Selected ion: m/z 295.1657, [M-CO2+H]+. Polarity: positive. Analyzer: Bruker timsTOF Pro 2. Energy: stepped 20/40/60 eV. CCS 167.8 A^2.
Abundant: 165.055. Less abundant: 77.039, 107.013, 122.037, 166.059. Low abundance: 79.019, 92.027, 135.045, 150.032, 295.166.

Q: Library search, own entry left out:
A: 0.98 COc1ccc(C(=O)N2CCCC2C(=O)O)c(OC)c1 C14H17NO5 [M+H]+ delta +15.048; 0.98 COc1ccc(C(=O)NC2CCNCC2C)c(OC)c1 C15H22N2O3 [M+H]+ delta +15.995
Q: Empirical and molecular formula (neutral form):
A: C16H22N2O6
Q: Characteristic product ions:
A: 135.045 = methylenedioxybenzyl or methoxybenzoyl, 77.039 = phenyl
Q: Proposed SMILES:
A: COc1ccc(C(=O)N2CC(O)C(N(C)CC(=O)O)C2)c(OC)c1
